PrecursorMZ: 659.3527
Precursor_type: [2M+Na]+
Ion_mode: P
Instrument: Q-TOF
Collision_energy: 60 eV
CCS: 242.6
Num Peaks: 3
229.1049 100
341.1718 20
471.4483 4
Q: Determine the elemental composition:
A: C15H22N6O2
